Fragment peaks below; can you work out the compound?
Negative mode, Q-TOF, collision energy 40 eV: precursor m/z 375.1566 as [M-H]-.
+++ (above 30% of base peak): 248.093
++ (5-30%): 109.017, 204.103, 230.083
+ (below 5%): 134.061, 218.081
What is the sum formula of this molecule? C19H24N2O6
Structural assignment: COc1ccc(CN2CC(C(=O)N3CCOC(CC(=O)O)C3)CC2=O)cc1
Which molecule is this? 2-(4-{1-[(4-methoxyphenyl)methyl]-5-oxopyrrolidine-3-carbonyl}morpholin-2-yl)acetic acid
